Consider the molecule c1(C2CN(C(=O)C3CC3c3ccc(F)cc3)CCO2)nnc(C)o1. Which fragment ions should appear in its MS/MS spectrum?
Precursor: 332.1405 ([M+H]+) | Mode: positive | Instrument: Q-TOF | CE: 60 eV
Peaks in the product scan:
{83.0285, 3};
{85.0394, 3} C3H5N2O+;
{86.0600, 8} C4H8NO+;
{99.0229, 4} C8H3+;
{105.0451, 6} C6H5N2+;
{109.0450, 33} C7H6F+;
{115.0546, 62} C9H7+;
{121.0113, 4};
{122.0058, 3};
{125.0390, 27} C10H5+;
{133.0453, 28} C9H6F+;
{135.0608, 29} C9H8F+;
{141.0662, 4} C6H9N2O2+;
{145.0452, 100} C10H6F+;
{149.0166, 2};
{162.0477, 3};
{163.0551, 3};
{173.0514, 5};
{177.0123, 4}
CCS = 175.5
